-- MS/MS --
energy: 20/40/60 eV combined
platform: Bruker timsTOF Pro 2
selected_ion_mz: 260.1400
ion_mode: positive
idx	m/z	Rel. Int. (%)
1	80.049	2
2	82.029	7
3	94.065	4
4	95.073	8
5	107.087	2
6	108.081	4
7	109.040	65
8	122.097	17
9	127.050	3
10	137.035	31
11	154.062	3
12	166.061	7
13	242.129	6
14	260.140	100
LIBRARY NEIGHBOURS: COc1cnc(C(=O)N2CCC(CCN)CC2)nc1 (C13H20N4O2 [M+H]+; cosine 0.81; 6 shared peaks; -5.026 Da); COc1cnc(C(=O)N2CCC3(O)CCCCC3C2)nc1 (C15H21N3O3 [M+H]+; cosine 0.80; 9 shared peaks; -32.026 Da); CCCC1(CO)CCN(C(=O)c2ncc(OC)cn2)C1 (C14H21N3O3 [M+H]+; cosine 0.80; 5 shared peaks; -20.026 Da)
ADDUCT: [M+H-H2O]+
FORMULA: C14H19N3O3
PRECURSOR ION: C14H18N3O2+
FRAGMENTS: 137.035 C6H5N2O2+; 122.097 C8H12N+; 109.040 C5H5N2O+
SMILES: COc1cnc(C(=O)N2CCCC(O)(C3CC3)C2)nc1
